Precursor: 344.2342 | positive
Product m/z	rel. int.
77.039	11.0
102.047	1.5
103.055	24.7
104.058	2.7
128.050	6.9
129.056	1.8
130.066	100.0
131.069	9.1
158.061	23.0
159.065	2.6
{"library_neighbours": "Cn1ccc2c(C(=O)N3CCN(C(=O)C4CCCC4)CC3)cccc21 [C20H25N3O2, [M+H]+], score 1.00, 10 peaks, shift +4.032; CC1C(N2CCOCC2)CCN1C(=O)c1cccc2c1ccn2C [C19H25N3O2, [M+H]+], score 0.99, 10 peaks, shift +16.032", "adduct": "[M+H]+", "formula": "C20H29N3O2", "precursor_ion": "C20H30N3O2+", "fragments": "158.061 C10H8NO+; 130.066 C9H8N+; 128.050 C9H6N+; 77.039 C6H5+", "smiles": "Cn1ccc2c(C(=O)N3CCN(CC(O)C(C)(C)C)CC3)cccc21", "instrument": "Bruker timsTOF Pro 2", "collision_energy": "60 eV", "ccs": "193.4"}
